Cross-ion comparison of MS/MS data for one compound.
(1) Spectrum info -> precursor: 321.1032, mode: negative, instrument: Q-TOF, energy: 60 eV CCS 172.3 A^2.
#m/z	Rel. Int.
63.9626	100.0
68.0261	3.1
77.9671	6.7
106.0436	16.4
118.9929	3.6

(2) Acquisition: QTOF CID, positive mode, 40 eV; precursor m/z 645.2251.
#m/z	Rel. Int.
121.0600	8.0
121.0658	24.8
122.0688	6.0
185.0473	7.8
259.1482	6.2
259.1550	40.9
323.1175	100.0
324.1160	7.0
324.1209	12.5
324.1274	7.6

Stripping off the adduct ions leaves 322.1105 from 321.1032 as [M-H]-, 322.1089 from 645.2251 as [2M+H]+.
1. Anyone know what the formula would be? C14H18N4O3S
2. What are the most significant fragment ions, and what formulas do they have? from the [2M+H]+ precursor, 323.1175 C14H19N4O3S+, 121.0658 C8H9O+
3. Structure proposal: COc1cccc(CS(=O)(=O)NC2CCCn3ncnc32)c1
